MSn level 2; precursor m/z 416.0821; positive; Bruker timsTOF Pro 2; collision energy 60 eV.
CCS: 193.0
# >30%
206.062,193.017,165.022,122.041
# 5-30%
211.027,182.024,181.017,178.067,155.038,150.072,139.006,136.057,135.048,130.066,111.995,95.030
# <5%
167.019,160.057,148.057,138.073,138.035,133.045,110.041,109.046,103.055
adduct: [M+H]+
formula: C20H15ClFN3O4
smiles: O=C(OCc1cc(=O)n2cc(Cl)ccc2n1)C1CCN(c2ccc(F)cc2)C1=O
name: {7-chloro-4-oxo-4H-pyrido[1,2-a]pyrimidin-2-yl}methyl 1-(4-fluorophenyl)-2-oxopyrrolidine-3-carboxylate
